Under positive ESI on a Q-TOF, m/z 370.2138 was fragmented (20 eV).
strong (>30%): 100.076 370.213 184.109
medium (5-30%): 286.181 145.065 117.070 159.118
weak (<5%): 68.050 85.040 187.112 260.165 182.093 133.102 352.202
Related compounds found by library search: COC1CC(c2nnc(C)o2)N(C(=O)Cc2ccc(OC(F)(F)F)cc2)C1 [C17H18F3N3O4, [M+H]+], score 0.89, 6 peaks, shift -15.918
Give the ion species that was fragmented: [M+H]+
How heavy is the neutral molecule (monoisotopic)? 369.2052
Formula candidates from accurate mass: C15H29F2N3O5 (-2.7 ppm), C21H27N3O3 (+3.5 ppm), C18H31ClF3NO (+5.1 ppm); 43 CHNOPSFCl formulas within 10 ppm
Which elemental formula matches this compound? C21H27N3O3
What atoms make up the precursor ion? C21H28N3O3+
Which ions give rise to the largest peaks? 286.181 C18H24NO2+, 184.109 C8H14N3O2+, 100.076 C5H10NO+
SMILES: COC1CC(c2nnc(C)o2)N(C(=O)CC=Cc2ccc(C(C)C)cc2)C1
Name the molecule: 1-[(2R,4S)-4-methoxy-2-(5-methyl-1,3,4-oxadiazol-2-yl)pyrrolidin-1-yl]-4-[4-(propan-2-yl)phenyl]but-3-en-1-one
